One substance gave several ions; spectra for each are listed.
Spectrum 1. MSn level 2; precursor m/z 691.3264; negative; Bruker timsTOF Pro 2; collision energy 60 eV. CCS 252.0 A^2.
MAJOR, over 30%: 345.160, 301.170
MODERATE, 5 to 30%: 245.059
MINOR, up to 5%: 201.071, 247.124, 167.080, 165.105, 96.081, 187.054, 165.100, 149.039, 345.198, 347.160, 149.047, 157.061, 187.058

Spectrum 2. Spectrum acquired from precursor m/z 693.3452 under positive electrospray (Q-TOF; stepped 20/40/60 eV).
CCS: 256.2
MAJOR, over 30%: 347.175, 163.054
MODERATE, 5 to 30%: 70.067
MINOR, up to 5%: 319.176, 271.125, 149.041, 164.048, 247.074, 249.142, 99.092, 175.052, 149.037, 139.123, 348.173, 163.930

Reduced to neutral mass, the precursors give 346.1668 from 691.3264 as [2M-H]-, 346.1690 from 693.3452 as [2M+H]+.
1. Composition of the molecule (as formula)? C14H26N4O4S
2. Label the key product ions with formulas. from the [2M-H]- precursor, 345.160 C14H25N4O4S-; 301.170 C13H25N4O2S-; 247.124 C9H19N4O2S-
3. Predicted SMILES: CN1CCN(S(=O)(=O)N2CCN(C(C(=O)O)C3CC3)CC2)CC1
4. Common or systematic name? 2-cyclopropyl-2-{4-[(4-methylpiperazin-1-yl)sulfonyl]piperazin-1-yl}acetic acid
